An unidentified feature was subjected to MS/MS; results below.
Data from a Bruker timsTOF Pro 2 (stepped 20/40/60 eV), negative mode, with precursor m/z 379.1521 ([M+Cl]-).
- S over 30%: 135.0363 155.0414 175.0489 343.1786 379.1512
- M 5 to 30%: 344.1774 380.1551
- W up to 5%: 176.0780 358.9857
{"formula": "C16H23F3N4O", "smiles": "Cc1cc(NC(=O)NCC2CCCCN(C)C2)cnc1C(F)(F)F"}
